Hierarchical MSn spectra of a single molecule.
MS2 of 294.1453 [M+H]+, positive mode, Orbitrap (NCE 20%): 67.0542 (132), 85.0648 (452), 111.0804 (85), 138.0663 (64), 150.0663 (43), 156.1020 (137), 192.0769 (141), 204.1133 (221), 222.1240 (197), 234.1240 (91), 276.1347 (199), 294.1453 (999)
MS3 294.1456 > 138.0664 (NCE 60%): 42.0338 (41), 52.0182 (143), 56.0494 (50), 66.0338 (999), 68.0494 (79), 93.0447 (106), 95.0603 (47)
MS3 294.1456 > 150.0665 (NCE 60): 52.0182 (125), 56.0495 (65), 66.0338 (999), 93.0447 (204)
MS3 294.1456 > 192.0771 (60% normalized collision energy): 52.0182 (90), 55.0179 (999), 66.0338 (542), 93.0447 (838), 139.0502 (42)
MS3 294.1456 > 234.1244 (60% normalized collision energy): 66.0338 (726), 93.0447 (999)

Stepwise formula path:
C14H20N3O4+ -(C8H12O3)-> C6H8N3O+
C14H20N3O4+ -(C7H12O3)-> C7H8N3O+
C14H20N3O4+ -(C5H10O2)-> C9H10N3O2+
C14H20N3O4+ -(C2H4O2)-> C12H16N3O2+
Deduce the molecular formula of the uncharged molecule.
C14H19N3O4
Structural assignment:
Cc1cc(C(=O)N(CCC(=O)O)CC2CCCO2)ncn1
